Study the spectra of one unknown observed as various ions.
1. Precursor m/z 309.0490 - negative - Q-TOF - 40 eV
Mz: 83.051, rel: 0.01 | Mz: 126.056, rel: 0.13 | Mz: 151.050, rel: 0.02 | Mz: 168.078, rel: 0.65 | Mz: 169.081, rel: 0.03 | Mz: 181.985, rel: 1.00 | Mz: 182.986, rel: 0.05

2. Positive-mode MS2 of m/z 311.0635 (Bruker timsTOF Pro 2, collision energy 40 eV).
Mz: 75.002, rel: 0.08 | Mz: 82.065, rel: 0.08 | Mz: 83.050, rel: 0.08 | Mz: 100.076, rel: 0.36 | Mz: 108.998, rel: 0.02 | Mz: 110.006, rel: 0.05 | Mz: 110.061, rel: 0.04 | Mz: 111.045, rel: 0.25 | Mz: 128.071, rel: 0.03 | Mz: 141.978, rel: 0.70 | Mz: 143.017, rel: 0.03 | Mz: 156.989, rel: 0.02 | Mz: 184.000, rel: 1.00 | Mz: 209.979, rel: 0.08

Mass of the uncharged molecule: 310.0563 from 309.0490 as [M-H]-, 310.0562 from 311.0635 as [M+H]+.
1. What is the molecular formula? C12H14N4O2S2
2. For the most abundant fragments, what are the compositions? from the [M+H]+ precursor, 209.979 C7H4N3OS2+; 184.000 C6H6N3S2+; 111.045 C6H7O2+; 100.076 C5H10NO+; 82.065 C5H8N+
3. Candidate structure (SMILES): NC(=O)CCCCC(=O)Nc1nc(-c2cccs2)ns1
